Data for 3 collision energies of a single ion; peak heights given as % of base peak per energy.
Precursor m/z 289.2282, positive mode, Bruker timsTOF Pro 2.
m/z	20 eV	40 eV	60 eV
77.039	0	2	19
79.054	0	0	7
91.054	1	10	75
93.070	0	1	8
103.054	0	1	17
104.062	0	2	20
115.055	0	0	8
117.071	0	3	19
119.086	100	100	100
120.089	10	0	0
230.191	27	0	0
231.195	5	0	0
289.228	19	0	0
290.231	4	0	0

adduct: [M+H]+
fragments: 230.191 C16H24N+; 119.086 C9H11+; 117.071 C9H9+; 104.062 C8H8+; 103.054 C8H7+; 91.054 C7H7+; 77.039 C6H5+
formula: C18H28N2O
smiles: Cc1ccc(CNC(CC(N)=O)C2CCCCC2)c(C)c1
